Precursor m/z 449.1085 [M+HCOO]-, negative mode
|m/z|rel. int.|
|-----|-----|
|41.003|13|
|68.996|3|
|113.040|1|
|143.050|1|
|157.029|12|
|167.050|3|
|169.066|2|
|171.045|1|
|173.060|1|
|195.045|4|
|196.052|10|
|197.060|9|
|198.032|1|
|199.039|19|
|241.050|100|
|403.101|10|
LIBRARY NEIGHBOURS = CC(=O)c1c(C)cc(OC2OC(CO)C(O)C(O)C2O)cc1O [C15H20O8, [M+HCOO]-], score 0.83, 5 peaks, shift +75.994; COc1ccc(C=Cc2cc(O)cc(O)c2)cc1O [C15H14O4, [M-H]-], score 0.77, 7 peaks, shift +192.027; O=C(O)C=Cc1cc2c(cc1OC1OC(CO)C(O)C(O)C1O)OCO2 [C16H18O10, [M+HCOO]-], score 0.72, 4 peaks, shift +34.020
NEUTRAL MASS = 404.1107
CANDIDATE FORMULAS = C20H20O9 (-1.1 ppm), C13H23ClF2N4O4S (+1.6 ppm), C21H24O4S2 (-3.2 ppm), C23H18FN2O2P (+3.2 ppm), C14H16ClF3N8O (+3.8 ppm); 100 CHNOPSFCl formulas within 5 ppm
FORMULA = C20H20O9
NP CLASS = Shikimates and Phenylpropanoids; Isoflavonoids; 2-arylbenzofurans
GROUPS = phenol; alcohol; glycoside; benzene ring; furan
NAME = MMGP
SMILES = c1c(O)cc(-c2cc3ccc(O)cc3o2)cc1OC1OC(CO)C(O)C(O)C1O
INSTRUMENT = Orbitrap ID-X, MSn scans merged into one pseudo-MS2
COLLISION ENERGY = stepped or merged NCE 15/20/40/60
